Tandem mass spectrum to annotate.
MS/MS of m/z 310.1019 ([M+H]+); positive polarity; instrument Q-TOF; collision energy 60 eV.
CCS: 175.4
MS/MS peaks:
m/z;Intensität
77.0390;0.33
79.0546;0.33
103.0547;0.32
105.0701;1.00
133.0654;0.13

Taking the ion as [M+H]+, the neutral mass is 310.1019 - 1.0073 = 309.0946 Da.
Taking C17H15N3OS from the 46 candidates at 10 ppm (+3.4 ppm error, RDBE 12).
MS2 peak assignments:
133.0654 C9H9O+, loss of C8H7N3S
105.0701 C8H9+, loss of C9H7N3OS
103.0547 C8H7+, loss of C9H9N3OS
79.0546 C6H7+, loss of C11H9N3OS
77.0390 C6H5+, loss of C11H11N3OS; phenyl
Which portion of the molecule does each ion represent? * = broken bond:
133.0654 *C(=O)c1cc(C)ccc1C
105.0701 *c1cc(C)ccc1C
103.0547 *c1cc(C)ccc1C
79.0546 *c1ccccc1
It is 2,5-dimethyl-N-(3-phenyl-1,2,4-thiadiazol-5-yl)benzamide, C17H15N3OS; SMILES string Cc1ccc(C)c(C(=O)Nc2nc(-c3ccccc3)ns2)c1.
